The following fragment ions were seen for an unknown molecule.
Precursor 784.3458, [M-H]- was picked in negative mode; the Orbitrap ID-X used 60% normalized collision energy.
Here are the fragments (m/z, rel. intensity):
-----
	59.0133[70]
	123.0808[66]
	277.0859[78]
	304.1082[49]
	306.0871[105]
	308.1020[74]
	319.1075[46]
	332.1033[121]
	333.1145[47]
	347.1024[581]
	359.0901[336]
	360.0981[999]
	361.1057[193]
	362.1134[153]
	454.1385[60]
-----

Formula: C43H51N3O11
Name: Rifaximin
Smiles: COC1C=COC2(C)Oc3c(C)c(O)c4c(O)c(c5c(nc6cc(C)ccn65)c4c3C2=O)NC(=O)C(C)=CC=CC(C)C(O)C(C)C(O)C(C)C(OC(C)=O)C1C
